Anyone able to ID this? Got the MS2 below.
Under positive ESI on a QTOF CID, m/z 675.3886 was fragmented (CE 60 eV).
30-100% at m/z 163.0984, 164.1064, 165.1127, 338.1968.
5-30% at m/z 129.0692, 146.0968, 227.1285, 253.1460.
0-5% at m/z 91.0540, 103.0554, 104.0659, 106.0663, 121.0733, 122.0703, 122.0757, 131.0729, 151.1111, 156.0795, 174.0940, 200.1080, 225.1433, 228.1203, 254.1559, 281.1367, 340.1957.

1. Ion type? [2M+H]+
2. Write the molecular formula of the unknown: C19H23N5O
3. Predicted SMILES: O=C(NC1CC1)C(c1ccccc1)N1CCn2c(nnc2C2CC2)C1
